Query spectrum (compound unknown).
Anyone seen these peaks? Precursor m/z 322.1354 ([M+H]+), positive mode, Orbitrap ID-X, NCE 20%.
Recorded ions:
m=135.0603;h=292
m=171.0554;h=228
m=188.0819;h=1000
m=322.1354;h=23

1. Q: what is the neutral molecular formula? C19H16FN3O
2. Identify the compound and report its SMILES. O=C(NC1CCc2ccc(F)cc21)c1cn[nH]c1-c1ccccc1
